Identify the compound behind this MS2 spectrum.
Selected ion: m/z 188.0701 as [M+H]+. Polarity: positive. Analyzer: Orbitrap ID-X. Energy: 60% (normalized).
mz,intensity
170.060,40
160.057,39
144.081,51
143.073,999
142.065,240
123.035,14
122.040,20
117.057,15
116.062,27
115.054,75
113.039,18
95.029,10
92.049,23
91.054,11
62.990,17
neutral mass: 187.0633
formula: C11H9NO2
groups: carboxylic acid; benzene ring; pyridine
name: 2-(isoquinolin-6-yl)acetic acid
smiles: O=C(O)Cc1ccc2cnccc2c1
